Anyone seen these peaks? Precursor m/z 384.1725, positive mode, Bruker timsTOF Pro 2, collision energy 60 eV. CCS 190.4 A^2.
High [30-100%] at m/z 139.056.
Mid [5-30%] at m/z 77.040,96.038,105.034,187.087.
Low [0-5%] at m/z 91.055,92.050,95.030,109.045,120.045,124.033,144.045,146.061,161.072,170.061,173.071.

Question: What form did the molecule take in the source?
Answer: [M+H]+
Question: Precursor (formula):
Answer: C21H23FN3O3+
Question: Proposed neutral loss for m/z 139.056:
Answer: C13H15N3O2
Question: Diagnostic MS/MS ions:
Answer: 109.045 = fluorobenzyl; 91.055 = benzyl/tropylium
Question: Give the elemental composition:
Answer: C21H22FN3O3
Question: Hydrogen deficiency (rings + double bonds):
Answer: 12
Question: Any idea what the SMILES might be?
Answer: COc1ccc(CN(C)C(=O)CCCc2nc3ccccc3c(=O)[nH]2)cc1F
